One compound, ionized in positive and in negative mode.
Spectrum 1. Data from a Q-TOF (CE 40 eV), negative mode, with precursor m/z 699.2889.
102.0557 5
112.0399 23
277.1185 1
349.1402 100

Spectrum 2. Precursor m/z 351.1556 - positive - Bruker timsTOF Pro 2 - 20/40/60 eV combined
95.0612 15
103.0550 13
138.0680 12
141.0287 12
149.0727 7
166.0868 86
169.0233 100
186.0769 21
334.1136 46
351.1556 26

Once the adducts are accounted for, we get 350.1481 from 699.2889 as [2M-H]-; 350.1483 from 351.1556 as [M+H]+.
formula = C17H22N2O6
fragments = from the [2M-H]- precursor, 349.1402 C17H21N2O6-; 112.0399 C5H6NO2-; 102.0557 C4H8NO2-
smiles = N1(c2cc(OC)cc(OC)c2)CC(C(=O)N(C)CCC(=O)O)CC1=O
